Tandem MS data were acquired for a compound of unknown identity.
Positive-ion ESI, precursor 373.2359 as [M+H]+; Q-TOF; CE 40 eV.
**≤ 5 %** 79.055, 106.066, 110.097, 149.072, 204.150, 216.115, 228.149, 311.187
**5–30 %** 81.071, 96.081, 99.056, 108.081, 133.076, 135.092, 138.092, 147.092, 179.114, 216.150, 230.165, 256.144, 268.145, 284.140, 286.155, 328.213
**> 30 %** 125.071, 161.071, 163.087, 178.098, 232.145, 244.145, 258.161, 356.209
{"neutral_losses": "H3N (ammonia) to 356.209", "formula": "C19H28N6O2", "groups": "amide, secondary amine, pyrazole", "smiles": "CCc1noc(C2CCC(NCC3CCn4ncc(C(N)=O)c4C3)CC2)n1"}
